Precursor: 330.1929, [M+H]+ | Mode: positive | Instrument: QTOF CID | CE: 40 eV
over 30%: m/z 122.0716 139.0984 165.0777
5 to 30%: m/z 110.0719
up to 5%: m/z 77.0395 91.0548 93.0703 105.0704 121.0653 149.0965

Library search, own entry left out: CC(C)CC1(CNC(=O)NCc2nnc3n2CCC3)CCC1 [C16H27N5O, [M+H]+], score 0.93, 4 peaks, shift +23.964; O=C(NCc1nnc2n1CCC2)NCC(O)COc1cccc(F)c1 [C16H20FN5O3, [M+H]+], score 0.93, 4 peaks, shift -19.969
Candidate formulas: C17H23N5O2 (+1.4 ppm), C11H29Cl2N7 (-1.6 ppm), C13H29ClFN3O3 (-7.7 ppm); 26 CHNOPSFCl formulas within 10 ppm
Which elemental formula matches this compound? C17H23N5O2
Functional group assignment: urea, benzene ring
Canonical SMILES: CCOCc1ccc(CNC(=O)NCc2nnc3n2CCC3)cc1
